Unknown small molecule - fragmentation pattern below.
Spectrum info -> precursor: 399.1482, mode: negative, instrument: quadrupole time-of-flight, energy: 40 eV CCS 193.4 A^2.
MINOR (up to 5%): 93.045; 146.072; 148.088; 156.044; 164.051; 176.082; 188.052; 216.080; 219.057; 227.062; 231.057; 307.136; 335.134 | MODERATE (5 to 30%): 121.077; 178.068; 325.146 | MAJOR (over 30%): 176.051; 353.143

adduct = [M+HCOO]-
neutral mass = 354.1492
precursor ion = C20H20FN4O4-
fragments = 353.143 C19H18FN4O2-; 335.134 C19H16FN4O-; 325.146 C18H18FN4O-; 231.057 C12H8FN2O2-; 178.068 C10H9FNO-; 176.051 C10H7FNO-; 148.088 C8H10N3-; 121.077 C7H9N2-
neutral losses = CH2O2 (formic acid from the adduct) to 353.143
formula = C19H19FN4O2
rdbe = 12
groups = amide, phenol, benzene ring, pyridine, piperidine, pyrazole, aryl fluoride
smiles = c12cc(C)cc(F)c1nc(O)cc2C(=O)N1CCC(c2ccn[nH]2)CC1
